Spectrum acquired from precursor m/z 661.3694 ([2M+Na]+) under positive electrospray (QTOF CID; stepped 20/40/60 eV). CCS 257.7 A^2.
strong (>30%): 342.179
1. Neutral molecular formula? C17H25N3O3
2. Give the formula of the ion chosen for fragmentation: C34H50N6NaO6+
3. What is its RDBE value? 7
